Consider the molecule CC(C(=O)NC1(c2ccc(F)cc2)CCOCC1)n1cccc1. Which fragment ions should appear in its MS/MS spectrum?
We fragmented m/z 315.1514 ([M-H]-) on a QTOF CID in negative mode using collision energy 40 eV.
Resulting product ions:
**abundant** 66.035
**less abundant** 175.045	122.061
Collision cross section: 193.3
